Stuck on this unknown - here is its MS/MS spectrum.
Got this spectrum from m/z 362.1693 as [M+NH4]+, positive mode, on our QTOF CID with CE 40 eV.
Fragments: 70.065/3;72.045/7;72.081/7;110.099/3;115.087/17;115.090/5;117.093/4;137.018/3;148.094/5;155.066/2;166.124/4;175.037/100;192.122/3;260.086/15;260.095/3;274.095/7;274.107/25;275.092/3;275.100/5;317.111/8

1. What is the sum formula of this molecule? C16H19F3N2O3
2. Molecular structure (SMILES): N1(C(=O)Cc2ccc(OC(F)(F)F)cc2)CC(C(N)=O)CCC1C
